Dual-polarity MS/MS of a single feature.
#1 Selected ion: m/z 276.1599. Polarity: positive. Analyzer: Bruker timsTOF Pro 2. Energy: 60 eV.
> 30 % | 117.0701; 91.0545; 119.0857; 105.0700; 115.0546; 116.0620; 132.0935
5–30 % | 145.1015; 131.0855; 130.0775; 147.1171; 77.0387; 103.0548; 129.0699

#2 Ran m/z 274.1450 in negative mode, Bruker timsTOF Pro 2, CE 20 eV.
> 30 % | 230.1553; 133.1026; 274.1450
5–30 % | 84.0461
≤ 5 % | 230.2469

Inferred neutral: 275.1526 from 276.1599 as [M+H]+; 275.1523 from 274.1450 as [M-H]-
1. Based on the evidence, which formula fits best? C16H21NO3
2. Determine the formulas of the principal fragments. from the [M+H]+ precursor, 119.0857 C9H11+, 117.0701 C9H9+, 115.0546 C9H7+, 105.0700 C8H9+, 91.0545 C7H7+
3. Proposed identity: 1-{[2-(2,4,6-trimethylphenyl)ethyl]carbamoyl}cyclopropane-1-carboxylic acid
4. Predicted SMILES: Cc1cc(C)c(CCNC(=O)C2(C(=O)O)CC2)c(C)c1
